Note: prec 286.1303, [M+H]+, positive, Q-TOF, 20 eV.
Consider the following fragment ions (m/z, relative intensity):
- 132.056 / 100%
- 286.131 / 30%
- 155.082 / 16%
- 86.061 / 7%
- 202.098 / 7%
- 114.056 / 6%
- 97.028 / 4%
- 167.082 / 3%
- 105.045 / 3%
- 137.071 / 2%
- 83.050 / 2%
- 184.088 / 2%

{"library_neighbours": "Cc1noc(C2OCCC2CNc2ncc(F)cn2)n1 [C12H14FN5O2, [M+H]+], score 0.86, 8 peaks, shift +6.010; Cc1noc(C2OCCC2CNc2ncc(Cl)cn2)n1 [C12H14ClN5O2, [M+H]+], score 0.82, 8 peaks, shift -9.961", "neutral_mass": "285.1226", "candidate_formulas": "C14H15N5O2 (+1.6 ppm), C14H23NOS2 (+3.2 ppm), C9H16ClN9 (+4.6 ppm), C11H21F2NO3S (+7.0 ppm); 20 CHNOPSFCl formulas within 10 ppm", "formula": "C14H15N5O2", "name": "3-({[(2S,3S)-2-(3-methyl-1,2,4-oxadiazol-5-yl)oxolan-3-yl]methyl}amino)pyridine-2-carbonitrile", "smiles": "Cc1noc(C2OCCC2CNc2cccnc2C#N)n1"}
